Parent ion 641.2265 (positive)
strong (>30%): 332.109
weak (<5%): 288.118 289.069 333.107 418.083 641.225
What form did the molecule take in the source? [2M+Na]+. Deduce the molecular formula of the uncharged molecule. C13H18F3NO4. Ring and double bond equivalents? 4. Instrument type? Bruker timsTOF Pro 2. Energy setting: stepped 20/40/60 eV. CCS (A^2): 229.7.
